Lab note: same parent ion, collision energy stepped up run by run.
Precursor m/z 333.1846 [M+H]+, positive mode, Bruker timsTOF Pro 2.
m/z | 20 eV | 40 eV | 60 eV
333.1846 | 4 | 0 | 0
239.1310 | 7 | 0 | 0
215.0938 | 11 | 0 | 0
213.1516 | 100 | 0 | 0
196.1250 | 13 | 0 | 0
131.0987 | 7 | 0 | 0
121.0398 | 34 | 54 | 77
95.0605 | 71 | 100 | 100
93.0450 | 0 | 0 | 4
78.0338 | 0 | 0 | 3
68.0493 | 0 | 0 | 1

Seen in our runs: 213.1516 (C10H18FN4+) tops the low-energy scan, 95.0605 (C5H7N2+) tops the high-energy scan.
1. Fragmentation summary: 215.0938 C11H11N4O+; 213.1516 C10H18FN4+; 196.1250 C10H15FN3+; 121.0398 C6H5N2O+; 95.0605 C5H7N2+
2. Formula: C16H21FN6O
3. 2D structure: c1cnccc1NC(=O)NCC1CC(F)CN1Cc1cnn(C)c1
